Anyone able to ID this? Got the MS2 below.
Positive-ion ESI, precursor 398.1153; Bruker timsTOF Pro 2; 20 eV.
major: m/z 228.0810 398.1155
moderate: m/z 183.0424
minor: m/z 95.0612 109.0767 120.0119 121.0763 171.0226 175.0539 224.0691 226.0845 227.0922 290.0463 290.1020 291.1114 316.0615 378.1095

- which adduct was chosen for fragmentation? [M+H]+
- What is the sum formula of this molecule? C18H18F3N3O2S
- Groups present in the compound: sulfone; tertiary amine; benzene ring; pyrazole; trifluoromethyl; alkyne
- Output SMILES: Cn1cc(C2CS(=O)(=O)CCN2CC#Cc2ccc(C(F)(F)F)cc2)cn1
